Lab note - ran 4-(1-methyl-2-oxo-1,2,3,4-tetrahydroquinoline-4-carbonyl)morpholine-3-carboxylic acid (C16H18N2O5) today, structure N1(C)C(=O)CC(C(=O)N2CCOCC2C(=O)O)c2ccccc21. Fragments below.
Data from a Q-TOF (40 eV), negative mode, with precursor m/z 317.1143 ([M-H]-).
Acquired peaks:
77.0389 2
103.0546 6
130.0517 17
130.0669 17
132.0831 9
158.0606 30
160.0764 100
186.0932 6
CCS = 184.3
